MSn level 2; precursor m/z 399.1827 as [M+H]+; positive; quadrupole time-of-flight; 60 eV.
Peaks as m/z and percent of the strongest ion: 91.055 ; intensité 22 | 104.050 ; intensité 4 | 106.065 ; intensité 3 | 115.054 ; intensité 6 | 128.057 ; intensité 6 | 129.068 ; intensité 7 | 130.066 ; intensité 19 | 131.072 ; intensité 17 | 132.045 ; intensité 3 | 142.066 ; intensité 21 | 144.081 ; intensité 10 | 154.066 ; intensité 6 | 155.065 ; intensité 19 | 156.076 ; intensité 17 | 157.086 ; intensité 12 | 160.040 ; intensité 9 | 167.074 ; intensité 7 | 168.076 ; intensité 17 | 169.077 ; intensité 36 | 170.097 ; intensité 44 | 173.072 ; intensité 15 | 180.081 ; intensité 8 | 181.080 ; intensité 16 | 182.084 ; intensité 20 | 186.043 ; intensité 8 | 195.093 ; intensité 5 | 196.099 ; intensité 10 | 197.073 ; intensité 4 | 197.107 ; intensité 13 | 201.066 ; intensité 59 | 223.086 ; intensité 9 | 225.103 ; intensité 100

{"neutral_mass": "398.1743", "fragments": "225.103 C14H13N2O+, 201.066 C11H9N2O2+, 169.077 C11H9N2+", "formula": "C24H22N4O2", "rdbe": "16", "groups": "amide, benzene ring, pyridine, pyrazole", "smiles": "Cc1ccccc1-n1nc(C(=O)Nc2cccc3c(=O)n(C)ccc23)c2c1CCC2"}
